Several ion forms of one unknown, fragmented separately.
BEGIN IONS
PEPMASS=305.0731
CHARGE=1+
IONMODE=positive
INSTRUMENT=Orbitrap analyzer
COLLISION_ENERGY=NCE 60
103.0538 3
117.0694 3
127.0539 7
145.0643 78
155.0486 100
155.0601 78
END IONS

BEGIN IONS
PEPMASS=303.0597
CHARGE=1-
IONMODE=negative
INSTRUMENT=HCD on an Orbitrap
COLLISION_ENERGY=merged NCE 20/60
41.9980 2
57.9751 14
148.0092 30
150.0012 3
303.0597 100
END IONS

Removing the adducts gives 304.0658 from 305.0731 as [M+H]+, 304.0670 from 303.0597 as [M-H]-.
Which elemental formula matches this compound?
C18H12N2OS
Dominant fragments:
from the [M+H]+ precursor, 155.0486 C11H7O+; 127.0539 C10H7+
Give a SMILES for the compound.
O=C(Nc1nc2ccccc2s1)c1ccc2ccccc2c1
